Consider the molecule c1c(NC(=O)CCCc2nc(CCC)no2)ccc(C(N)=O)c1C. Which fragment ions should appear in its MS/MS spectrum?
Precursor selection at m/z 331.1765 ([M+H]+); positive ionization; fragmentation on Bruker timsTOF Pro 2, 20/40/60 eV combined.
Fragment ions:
314.1504:999[C17H20N3O3+] 181.0977:709[C9H13N2O2+] 151.0871:195[C8H11N2O+] 139.0506:446[C6H7N2O2+] 134.0606:467[C8H8NO+] 86.0608:151[C4H8NO+] 85.0767:289[C4H9N2+]
Ion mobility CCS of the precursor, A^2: 186.7
